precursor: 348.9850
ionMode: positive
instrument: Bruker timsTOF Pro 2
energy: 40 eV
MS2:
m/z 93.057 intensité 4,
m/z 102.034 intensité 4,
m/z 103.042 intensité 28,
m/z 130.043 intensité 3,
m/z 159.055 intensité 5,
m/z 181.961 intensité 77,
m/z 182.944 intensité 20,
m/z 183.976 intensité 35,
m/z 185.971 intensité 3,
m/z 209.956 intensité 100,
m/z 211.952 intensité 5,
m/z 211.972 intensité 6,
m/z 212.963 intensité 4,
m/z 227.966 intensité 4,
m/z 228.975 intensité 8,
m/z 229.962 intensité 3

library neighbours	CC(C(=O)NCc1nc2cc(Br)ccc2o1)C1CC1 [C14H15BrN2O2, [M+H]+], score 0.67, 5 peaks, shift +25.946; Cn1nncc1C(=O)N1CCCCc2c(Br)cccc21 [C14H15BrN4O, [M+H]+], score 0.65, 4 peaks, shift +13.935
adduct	[M+H]+
formula	C11H13BrN2O4S
smiles	Cc1c(Br)cc(NS(=O)(=O)N2CCC2)cc1C(=O)O
